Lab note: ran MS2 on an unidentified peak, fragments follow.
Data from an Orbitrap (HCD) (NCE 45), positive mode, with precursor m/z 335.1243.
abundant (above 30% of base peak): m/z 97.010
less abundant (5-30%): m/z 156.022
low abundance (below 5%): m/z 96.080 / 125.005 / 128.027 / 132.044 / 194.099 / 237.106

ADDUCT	[M+H]+
FORMULA	C17H22N2OS2
SMILES	Cc1csc(C(=O)NCC2CCN(Cc3ccsc3)CC2)c1
